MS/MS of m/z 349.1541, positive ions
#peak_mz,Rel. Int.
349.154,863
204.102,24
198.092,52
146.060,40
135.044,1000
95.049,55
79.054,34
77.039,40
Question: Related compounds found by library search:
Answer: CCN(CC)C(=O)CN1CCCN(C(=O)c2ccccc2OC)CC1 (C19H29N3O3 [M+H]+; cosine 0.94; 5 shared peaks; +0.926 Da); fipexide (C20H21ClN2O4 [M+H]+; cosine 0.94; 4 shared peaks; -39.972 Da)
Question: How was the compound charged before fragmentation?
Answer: [M+H]+
Question: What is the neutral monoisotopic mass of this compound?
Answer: 348.1474
Question: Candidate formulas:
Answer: C11H26F2N4O2S2 (+0.9 ppm), C13H21F5N2O3 (-1.2 ppm), C21H20N2O3 (-1.6 ppm), C14H25FN4OS2 (+4.1 ppm); 32 CHNOPSFCl formulas within 5 ppm
Question: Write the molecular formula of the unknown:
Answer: C21H20N2O3
Question: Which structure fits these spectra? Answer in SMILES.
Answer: COc1ccccc1C(=O)N1CCC(Oc2cccc3cccnc23)C1
Question: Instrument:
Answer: Orbitrap ID-X
Question: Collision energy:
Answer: NCE 20/45/60 merged
